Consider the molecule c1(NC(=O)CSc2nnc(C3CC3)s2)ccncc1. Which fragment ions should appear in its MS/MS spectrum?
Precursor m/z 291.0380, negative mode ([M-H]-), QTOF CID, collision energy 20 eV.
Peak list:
110.006,3 [C5H4NS-] 118.041,11 140.028,21 150.002,12 [C7H4NOS-] 156.990,100 [C5H5N2S2-] 171.005,4 [C6H7N2S2-] 217.055,85 291.039,35 [C12H11N4OS2-]
CCS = 177.0
